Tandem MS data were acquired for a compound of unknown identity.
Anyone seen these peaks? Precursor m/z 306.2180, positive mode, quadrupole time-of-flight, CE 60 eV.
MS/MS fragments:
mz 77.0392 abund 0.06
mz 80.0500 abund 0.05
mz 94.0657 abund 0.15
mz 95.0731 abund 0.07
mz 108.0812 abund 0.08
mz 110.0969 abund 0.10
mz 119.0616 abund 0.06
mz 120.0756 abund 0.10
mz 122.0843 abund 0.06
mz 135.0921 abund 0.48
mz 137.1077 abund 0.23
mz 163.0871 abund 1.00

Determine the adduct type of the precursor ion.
[M+H]+
From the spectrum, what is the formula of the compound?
C17H27N3O2
Structural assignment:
O=C(Nc1c(C)cc(C)nc1C)NC1CC(C)(OC)C1(C)C
